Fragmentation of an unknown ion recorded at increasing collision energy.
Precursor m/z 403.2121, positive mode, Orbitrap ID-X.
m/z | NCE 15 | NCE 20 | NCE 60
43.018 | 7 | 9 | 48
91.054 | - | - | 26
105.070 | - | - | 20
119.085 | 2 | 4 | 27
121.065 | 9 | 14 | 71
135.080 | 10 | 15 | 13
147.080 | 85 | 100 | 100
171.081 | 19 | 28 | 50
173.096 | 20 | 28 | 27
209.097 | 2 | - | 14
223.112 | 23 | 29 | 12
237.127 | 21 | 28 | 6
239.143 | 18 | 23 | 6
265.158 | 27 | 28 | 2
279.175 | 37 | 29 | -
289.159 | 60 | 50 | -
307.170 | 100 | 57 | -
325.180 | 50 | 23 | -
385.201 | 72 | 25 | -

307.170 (C21H23O2+) rules the low-energy spectrum, and 147.080 (C10H11O+) rules the high-energy one.
{"adduct": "[M+H]+", "formula": "C23H30O6", "np_class": "Terpenoids; Steroids", "name": "prednisolone acetate", "smiles": "CC(=O)OCC(=O)C1(O)CCC2C3CCC4=CC(=O)C=CC4(C)C3C(O)CC21C"}
